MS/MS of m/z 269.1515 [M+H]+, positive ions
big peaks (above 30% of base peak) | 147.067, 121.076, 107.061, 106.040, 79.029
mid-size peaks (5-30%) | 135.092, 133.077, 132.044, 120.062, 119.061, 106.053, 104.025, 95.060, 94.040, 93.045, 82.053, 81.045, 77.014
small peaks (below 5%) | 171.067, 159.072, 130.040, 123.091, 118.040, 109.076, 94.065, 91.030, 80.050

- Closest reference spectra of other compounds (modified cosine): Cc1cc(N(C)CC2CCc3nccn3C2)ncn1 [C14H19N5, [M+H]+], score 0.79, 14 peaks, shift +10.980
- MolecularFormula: C14H16N6
- Canonical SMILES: CN(CC1CCc2nccn2C1)c1nccnc1C#N
- Which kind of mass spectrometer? Bruker timsTOF Pro 2
- Collision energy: 60 eV
- CCS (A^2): 158.8
